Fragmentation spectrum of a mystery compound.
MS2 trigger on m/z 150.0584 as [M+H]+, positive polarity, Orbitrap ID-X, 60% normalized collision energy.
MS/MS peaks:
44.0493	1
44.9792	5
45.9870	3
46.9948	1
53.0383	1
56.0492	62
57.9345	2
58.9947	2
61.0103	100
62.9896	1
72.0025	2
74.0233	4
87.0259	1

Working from [M+H]+: M = 150.0584 - 1.0073 = 149.0511 Da.
A 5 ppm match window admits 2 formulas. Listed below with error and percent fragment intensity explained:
C5H11NO2S +0.5 ppm, 99%
C3H5F2N5 -1.2 ppm, 34%
Assigning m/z 61.0103 as C2H5S+ works for C5H11NO2S; the same peak has no subformula in C3H5F2N5.
Given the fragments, C5H11NO2S is the most plausible formula (+0.5 ppm; RDBE 1).
Identify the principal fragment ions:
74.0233 C2H4NO2+, loss of C3H8S
61.0103 C2H5S+, loss of C3H7NO2
56.0492 C3H6N+, loss of C2H6O2S
44.9792 CHS+, loss of C4H11NO2
Product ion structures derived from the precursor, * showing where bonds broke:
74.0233 *C(N)C(=O)O
56.0492 *CCC(*)N
Natural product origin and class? Amino acids and Peptides; Small peptides
Has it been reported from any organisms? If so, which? Caenorhabditis elegans, Homo sapiens, Escherichia coli, Saccharomyces cerevisiae and others
Our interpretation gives methionine (C5H11NO2S): CSCCC(N)C(=O)O
